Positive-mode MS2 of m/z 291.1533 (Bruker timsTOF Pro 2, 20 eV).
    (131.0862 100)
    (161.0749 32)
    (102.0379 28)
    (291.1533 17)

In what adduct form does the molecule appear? [M+H]+. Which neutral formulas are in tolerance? C16H22N2OS (+2.5 ppm), C12H22N2O6 (-6.1 ppm), C11H22F4N2S (+7.0 ppm), C8H19ClN10 (-7.7 ppm); 23 CHNOPSFCl formulas within 10 ppm. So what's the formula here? C16H22N2OS. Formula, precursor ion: C16H23N2OS+. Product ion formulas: 161.0749 C6H13N2OS+, 131.0862 C10H11+, 102.0379 C4H8NS+. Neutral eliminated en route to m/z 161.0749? C10H10. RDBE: 7. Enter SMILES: Cc1cccc2c1CCC2NC(=O)CC1CSCCN1.
